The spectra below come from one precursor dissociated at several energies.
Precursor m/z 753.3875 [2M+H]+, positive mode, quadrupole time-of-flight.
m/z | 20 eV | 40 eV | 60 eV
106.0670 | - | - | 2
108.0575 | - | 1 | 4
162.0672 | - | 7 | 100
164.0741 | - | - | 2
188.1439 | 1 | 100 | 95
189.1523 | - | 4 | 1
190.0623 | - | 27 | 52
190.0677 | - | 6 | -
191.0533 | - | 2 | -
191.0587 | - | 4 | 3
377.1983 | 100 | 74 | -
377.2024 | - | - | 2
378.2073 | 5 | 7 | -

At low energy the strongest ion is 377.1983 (C22H25N4O2+), but at high energy 162.0672 (C8H8N3O+) outgrows it.
1. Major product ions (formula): 377.1983 C22H25N4O2+, 190.0623 C9H8N3O2+, 188.1439 C13H18N+, 162.0672 C8H8N3O+
2. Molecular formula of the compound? C22H24N4O2
3. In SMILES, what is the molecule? Cc1[nH]c2ccnn2c(=O)c1CC(=O)N1c2ccccc2C2(C)CCCCC12
